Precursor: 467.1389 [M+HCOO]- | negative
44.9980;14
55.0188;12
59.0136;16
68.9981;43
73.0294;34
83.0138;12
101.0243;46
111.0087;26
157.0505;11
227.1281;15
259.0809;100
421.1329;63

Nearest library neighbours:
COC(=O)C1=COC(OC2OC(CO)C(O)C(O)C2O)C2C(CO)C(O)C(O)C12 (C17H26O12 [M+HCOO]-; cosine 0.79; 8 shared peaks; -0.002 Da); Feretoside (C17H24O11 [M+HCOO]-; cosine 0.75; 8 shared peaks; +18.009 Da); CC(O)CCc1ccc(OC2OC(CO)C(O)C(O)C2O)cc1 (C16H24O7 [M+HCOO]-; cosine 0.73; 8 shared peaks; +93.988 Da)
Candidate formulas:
C15H28ClN6O2PS (-3.2 ppm), C17H26O12 (-4.1 ppm), C15H27N4O6PS (+4.3 ppm), C18H24F2O9 (+4.4 ppm); 103 CHNOPSFCl formulas within 5 ppm
Which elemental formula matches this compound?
C17H26O12
Assigned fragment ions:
421.1329 C17H25O12-; 259.0809 C11H15O7-; 111.0087 C5H3O3-; 101.0243 C4H5O3-; 73.0294 C3H5O2-; 68.9981 C3HO2-; 59.0136 C2H3O2-; 44.9980 CHO2-
What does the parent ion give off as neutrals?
CH2O2 (formic acid from the adduct) to 421.1329
Are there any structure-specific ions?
59.0136 = acetate or sugar cross-ring ion
Molecule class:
Terpene glycosides
Functional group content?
ester; alcohol; methoxy; glycoside
Proposed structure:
COC(=O)C1=COC(OC2OC(CO)C(O)C(O)C2O)C2C1C(O)C(O)C2(C)O
So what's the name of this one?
Lamalbid
Organisms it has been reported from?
Lamium album, Lamium amplexicaule and others
MS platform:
Orbitrap ID-X, MSn scans merged into one pseudo-MS2
Collision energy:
merged NCE 15/20/40/60
